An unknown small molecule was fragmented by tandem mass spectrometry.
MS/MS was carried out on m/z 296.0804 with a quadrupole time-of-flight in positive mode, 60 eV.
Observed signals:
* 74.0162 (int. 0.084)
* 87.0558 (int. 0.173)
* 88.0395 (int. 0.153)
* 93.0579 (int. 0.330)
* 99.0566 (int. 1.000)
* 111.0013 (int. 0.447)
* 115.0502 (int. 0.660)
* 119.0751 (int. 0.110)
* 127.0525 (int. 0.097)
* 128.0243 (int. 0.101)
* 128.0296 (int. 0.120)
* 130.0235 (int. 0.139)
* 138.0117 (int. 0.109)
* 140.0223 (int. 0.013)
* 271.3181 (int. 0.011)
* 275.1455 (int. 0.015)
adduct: [M+H]+
precursor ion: C13H15ClN3O3+
formula: C13H14ClN3O3
smiles: CN1CC(=O)N(CCC(=O)Nc2cccc(Cl)c2)C1=O
